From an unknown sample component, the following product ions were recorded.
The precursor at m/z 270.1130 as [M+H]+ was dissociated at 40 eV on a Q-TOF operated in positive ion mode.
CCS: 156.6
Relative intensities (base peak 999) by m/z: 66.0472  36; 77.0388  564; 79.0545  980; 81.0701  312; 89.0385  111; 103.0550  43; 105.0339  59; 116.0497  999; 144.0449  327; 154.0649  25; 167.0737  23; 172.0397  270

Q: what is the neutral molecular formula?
C16H15NO3
Common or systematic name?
[1,1'-bi(cyclopropane)]-1-yl 2-phenyl-1,3-oxazole-4-carboxylate
Annotation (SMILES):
O=C(OC1(C2CC2)CC1)c1coc(-c2ccccc2)n1
